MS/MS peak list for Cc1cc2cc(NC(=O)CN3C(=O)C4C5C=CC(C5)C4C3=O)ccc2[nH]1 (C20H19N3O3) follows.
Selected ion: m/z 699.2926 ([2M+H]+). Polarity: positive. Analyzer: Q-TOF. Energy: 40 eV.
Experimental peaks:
147.092 | 118 (C9H11N2+)
176.072 | 39 (C10H10NO2+)
204.065 | 47 (C11H10NO3+)
284.103 | 833 (C15H14N3O3+)
350.150 | 999 (C20H20N3O3+)
